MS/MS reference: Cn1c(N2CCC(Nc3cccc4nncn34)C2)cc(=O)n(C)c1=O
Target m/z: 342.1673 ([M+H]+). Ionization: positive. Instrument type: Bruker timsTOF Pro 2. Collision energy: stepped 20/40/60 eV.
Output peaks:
STRONG, > 30 %	342.1683 [C16H20N7O2+],187.0988 [C10H11N4+]
MEDIUM, 5–30 %	147.0676 [C7H7N4+],145.0569,118.0499,172.0750,171.0678 [C9H7N4+],185.0836 [C10H9N4+]
WEAK, ≤ 5 %	117.0519,123.0561 [C6H7N2O+],159.0706,180.0775 [C8H10N3O2+],158.0686,120.0569 [C6H6N3+]
CCS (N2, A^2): 181.6
